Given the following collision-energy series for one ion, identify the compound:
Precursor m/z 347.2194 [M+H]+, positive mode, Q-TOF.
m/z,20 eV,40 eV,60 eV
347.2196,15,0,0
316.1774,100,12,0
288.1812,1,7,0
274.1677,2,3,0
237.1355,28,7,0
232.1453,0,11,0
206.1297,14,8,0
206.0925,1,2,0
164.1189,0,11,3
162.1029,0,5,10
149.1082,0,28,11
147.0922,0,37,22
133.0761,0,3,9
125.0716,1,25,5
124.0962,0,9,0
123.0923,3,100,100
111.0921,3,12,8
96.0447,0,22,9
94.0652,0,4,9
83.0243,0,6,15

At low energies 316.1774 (C16H22N5O2+) dominates the spectrum; 123.0923 (C7H11N2+) does so at high energies.
FRAGMENTS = 316.1774 C16H22N5O2+; 237.1355 C11H17N4O2+; 232.1453 C13H18N3O+; 206.1297 C11H16N3O+; 164.1189 C9H14N3+; 149.1082 C9H13N2+; 147.0922 C9H11N2+; 125.0716 C6H9N2O+
FORMULA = C17H26N6O2
SMILES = Cc1noc(CCCNC2CC(=O)N(C)C2c2c(C)nn(C)c2C)n1
